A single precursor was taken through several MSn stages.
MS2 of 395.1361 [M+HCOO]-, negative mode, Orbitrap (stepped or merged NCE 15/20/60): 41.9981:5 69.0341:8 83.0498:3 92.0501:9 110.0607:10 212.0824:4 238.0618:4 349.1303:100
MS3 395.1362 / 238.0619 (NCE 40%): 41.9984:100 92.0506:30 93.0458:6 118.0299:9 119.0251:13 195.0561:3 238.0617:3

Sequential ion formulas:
C20H19N4O5-, minus C7H11NO3 gives C13H8N3O2-
1. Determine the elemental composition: C19H18N4O3
2. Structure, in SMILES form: Cc1noc(C)c1CC(=O)Nc1cccc(C(=O)Nc2ccccn2)c1
